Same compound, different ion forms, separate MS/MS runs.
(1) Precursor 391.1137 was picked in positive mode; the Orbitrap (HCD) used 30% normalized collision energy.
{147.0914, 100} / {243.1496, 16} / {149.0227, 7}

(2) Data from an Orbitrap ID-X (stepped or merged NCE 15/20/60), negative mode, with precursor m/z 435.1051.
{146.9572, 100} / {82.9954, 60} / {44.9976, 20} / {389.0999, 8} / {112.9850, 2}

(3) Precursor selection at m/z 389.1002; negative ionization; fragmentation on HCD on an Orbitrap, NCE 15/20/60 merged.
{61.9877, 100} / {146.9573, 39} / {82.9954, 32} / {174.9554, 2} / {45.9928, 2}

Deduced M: 390.1064 from 391.1137 as [M+H]+, 390.1069 from 435.1051 as [M+HCOO]-, 390.1075 from 389.1002 as [M-H]-.
- Predicted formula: C19H22N2O3S2
- What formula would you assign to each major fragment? from the [M+H]+ precursor, 243.1496 C15H19N2O+; 147.0914 C9H11N2+
- Write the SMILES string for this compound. O=C(Nc1ccc2c(c1)CCCN2S(=O)(=O)c1cccs1)C1CCCC1
